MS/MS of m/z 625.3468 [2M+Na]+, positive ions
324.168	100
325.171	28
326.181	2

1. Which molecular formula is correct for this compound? C17H23N3O2
2. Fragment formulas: 324.168 C17H23N3NaO2+
3. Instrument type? Bruker timsTOF Pro 2
4. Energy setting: 40 eV
5. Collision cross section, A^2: 245.4
